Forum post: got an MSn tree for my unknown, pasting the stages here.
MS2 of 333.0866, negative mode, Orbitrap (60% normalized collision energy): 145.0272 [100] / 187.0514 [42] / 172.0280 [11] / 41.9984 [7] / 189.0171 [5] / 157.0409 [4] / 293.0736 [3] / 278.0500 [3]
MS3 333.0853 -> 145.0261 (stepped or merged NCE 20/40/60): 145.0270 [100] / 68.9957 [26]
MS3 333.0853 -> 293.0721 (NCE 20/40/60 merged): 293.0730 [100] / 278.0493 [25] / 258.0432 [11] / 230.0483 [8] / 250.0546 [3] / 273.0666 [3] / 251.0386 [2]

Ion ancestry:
C17H12F3N2O2- -(C10H8N2O2)-> C7H4F3-
C17H12F3N2O2- -(F2H2)-> C17H10FN2O2-
{"adduct": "[M-H]-", "formula": "C17H13F3N2O2", "smiles": "CN1C(=O)Cc2cc(NC(=O)c3ccccc3C(F)(F)F)ccc21"}
